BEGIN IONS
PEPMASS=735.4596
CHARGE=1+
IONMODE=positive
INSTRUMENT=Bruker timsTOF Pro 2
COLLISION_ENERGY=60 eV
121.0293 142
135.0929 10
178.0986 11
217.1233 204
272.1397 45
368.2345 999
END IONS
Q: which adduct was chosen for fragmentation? [2M+H]+. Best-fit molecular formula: C22H29N3O2. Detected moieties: amide; benzene ring; pyrrolidine; pyrazole. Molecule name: 4-{1-[4-(cyclohexylmethoxy)benzoyl]pyrrolidin-3-yl}-1-methyl-1H-pyrazole. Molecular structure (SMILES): Cn1cc(C2CCN(C(=O)c3ccc(OCC4CCCCC4)cc3)C2)cn1.
